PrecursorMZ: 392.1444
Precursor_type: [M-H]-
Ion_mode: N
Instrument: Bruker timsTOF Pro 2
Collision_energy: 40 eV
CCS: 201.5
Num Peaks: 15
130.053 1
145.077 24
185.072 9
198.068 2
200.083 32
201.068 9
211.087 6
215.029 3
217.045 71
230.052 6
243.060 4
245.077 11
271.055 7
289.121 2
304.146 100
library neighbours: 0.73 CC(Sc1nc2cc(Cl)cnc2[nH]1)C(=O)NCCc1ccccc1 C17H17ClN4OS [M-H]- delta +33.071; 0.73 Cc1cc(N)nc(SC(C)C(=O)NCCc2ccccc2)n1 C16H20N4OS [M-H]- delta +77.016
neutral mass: 393.1511
candidate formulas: C22H23N3O2S (+1.5 ppm), C17H24ClN7S (+3.6 ppm), C19H21F2N3O4 (+4.2 ppm), C11H23N9O5S (-6.6 ppm), C14H24FN5O5S (+8.8 ppm); 119 CHNOPSFCl formulas within 10 ppm
formula: C22H23N3O2S
fragments: 271.055 C14H11N2O2S-, 245.077 C13H13N2OS-, 243.060 C13H11N2OS-, 230.052 C12H10N2OS-, 217.045 C11H9N2OS-, 185.072 C11H9N2O-, 145.077 C9H9N2-
smiles: Cc1c(-c2ccccc2)[nH]c(SC(C)C(=O)NC(C)c2ccccc2)nc1=O
